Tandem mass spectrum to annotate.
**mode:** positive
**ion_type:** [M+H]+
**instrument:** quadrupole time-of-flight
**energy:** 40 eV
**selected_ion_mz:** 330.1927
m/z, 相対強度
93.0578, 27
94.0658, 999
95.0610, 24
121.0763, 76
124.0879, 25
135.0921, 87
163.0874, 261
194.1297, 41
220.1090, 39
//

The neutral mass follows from [M+H]+ as 330.1927 - 1.0073 = 329.1854 Da.
formula_candidates=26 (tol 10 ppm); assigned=C17H23N5O2; error=+0.8 ppm; rdbe=9
Identify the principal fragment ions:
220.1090 C11H14N3O2+, loss of C6H10N2
194.1297 C10H16N3O+, loss of C7H8N2O
163.0874 C9H11N2O+, loss of C8H13N3O
135.0921 C8H11N2+, loss of C9H13N3O2
121.0763 C7H9N2+, loss of C10H15N3O2
94.0658 C6H8N+, loss of C11H16N4O2
ID: Cn1ccc(CNC(=O)C2CCC(=O)N(C)C2c2nccn2C)c1  FORMULA: C17H23N5O2
